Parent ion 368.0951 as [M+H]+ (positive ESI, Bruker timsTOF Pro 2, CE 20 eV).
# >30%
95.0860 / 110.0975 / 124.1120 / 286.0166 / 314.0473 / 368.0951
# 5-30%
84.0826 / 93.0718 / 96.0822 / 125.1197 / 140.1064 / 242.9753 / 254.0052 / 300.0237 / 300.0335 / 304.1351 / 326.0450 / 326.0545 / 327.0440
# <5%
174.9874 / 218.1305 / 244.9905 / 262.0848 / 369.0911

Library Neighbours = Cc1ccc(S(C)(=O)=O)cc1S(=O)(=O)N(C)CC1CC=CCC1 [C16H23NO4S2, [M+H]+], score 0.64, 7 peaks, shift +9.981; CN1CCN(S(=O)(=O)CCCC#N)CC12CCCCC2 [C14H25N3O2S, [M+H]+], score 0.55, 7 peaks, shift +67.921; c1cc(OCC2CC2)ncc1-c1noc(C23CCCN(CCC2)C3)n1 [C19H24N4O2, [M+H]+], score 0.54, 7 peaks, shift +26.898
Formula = C15H17F4NO3S
Fragments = 314.0473 C11H12F4NO3S+; 286.0166 C9H8F4NO3S+; 124.1120 C8H14N+; 110.0975 C7H12N+; 95.0860 C7H11+
Smiles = CN(C(C1CC1)C1CC1)S(=O)(=O)c1c(F)cccc1OC(F)(F)F
Name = N-(dicyclopropylmethyl)-2-fluoro-N-methyl-6-(trifluoromethoxy)benzene-1-sulfonamide
